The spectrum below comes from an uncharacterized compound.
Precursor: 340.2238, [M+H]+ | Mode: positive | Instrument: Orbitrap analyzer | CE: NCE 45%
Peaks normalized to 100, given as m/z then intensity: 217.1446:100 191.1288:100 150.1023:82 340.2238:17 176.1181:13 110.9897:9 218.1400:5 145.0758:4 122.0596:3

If [M+H]+ is correct, the neutral compound is 340.2238 - 1.0073 = 339.2165 Da.
At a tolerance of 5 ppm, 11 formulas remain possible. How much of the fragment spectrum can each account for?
C18H25N7 -1.8 ppm, 96%
C17H29N3O4 +2.1 ppm, 31%
C20H28F3N -2.5 ppm, 0%
Since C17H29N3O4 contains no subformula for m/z 218.1400, and C18H25N7 yields C11H16N5+, the latter is preferred.
In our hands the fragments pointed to C18H25N7: -1.8 ppm, RDBE 10.
MS2 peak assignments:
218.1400 C11H16N5+, loss of C7H10N2
217.1446 C12H17N4+, loss of C6H9N3
191.1288 C10H15N4+, loss of C8H11N3
176.1181 C10H14N3+, loss of C8H12N4
150.1023 C8H12N3+, loss of C10H14N4
145.0758 C9H9N2+, loss of C9H17N5
Q: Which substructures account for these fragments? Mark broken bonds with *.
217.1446 *CCN(CC*)c1nccc(N2CCCC2)n1
191.1288 *N1CCN(c2cc(CC)ncn2)CC1
176.1181 *CCN(CC*)c1cc(CC)ncn1
150.1023 *c1nccc(N2CCCC2)n1
Result: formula C18H25N7, SMILES CCc1cc(N2CCN(c3nccc(N4CCCC4)n3)CC2)ncn1
